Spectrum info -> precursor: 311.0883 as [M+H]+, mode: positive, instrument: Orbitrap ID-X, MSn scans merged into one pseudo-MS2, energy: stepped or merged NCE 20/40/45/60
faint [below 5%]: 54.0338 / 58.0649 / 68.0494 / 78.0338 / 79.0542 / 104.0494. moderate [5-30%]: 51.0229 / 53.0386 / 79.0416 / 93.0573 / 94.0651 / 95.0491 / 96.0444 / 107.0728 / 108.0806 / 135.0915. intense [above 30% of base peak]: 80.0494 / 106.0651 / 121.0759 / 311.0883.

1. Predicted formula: C14H18N2O2S2
2. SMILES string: Cc1cc(S(=O)(=O)N(C)C(C)c2cccnc2)sc1C
